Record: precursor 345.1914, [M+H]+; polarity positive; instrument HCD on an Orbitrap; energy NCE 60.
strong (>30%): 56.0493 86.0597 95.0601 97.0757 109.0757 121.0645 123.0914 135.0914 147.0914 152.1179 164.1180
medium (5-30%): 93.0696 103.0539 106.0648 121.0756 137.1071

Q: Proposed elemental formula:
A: C18H24N4O3
Q: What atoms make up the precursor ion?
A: C18H25N4O3+
Q: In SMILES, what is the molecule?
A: Cc1c(C2OCCC2NC(=O)NC(C)c2cccc(O)c2)cnn1C
